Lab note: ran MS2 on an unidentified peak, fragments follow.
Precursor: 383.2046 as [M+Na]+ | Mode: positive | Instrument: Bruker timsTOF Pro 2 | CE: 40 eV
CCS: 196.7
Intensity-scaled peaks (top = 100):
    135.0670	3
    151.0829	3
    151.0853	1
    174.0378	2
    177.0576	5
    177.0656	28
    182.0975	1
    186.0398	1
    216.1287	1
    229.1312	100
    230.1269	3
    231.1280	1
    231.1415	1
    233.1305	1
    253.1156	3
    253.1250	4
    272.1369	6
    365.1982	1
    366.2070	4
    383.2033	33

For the [M+Na]+ case the neutral comes to 383.2046 - 22.9892 = 360.2154 Da.
Within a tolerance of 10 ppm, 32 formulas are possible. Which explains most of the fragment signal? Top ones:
C19H28N4O3 -2.1 ppm, 95%
C15H24N10O +5.3 ppm, 93%
C17H25FN8 -9.0 ppm, 94%
Candidates C19H28N4O3 and C17H25FN8 share identical fragment coverage; final call C19H28N4O3 (-2.1 ppm, RDBE 8).
Fragment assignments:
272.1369 C13H19N3NaO2+, loss of C6H9NO
253.1250 C9H18N4NaO3+, loss of C10H10
229.1312 C12H18N2NaO+, loss of C7H10N2O2
177.0656 C9H9N2O2+, loss of C10H19N2NaO
Substructures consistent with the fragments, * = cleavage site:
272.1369 *NC(=O)N(C)CC(=O)Nc1c(C)cc(C)cc1C
229.1312 *N(C)CC(=O)Nc1c(C)cc(C)cc1C
The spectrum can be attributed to 2-{methyl[(2-oxoazepan-3-yl)carbamoyl]amino}-N-(2,4,6-trimethylphenyl)acetamide, C19H28N4O3, Cc1cc(C)c(NC(=O)CN(C)C(=O)NC2CCCCNC2=O)c(C)c1.
